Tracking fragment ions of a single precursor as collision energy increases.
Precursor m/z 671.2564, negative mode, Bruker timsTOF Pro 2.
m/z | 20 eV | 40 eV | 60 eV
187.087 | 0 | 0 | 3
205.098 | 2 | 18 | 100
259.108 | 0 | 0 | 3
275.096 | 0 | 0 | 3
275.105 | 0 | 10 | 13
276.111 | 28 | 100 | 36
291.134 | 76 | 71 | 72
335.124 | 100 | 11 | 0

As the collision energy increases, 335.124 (C16H19N2O6-) gives way to 205.098 (C11H13N2O2-) as the dominant ion.
Adduct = [2M-H]-
Fragments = 335.124 C16H19N2O6-, 291.134 C15H19N2O4-, 275.105 C14H15N2O4-, 205.098 C11H13N2O2-
Formula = C16H20N2O6
Smiles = O=C(Nc1cccc2c1CCN2C(=O)COC)C(C)(OC)C(=O)O
